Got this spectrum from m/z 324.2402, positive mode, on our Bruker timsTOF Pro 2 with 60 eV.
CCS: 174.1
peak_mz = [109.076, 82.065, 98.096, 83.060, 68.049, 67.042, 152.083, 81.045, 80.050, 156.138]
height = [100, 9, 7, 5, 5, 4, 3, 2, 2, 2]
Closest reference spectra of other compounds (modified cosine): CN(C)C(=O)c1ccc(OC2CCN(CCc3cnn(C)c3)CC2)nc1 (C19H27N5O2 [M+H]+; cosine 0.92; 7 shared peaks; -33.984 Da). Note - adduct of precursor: [M+H]+. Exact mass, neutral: 323.2321. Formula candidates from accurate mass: C16H29N5O2 (+2.5 ppm), C15H34ClN3O2 (-3.2 ppm), C21H29N3 (-10.0 ppm); 9 CHNOPSFCl formulas within 10 ppm. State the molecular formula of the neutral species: C16H29N5O2. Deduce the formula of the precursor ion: C16H30N5O2+. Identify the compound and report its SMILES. C(Cc1cnn(C)c1)NC(=O)NCC(C)N1CC(C)OC(C)C1.
